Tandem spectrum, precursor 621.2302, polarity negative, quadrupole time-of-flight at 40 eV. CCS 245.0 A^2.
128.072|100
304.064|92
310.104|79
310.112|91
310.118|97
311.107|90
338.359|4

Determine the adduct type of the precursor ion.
[2M-H]-
Provide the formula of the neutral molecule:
C15H21NO4S
Can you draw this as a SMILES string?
Cc1cccc(C)c1CS(=O)(=O)N(CC(=O)O)CC1CC1
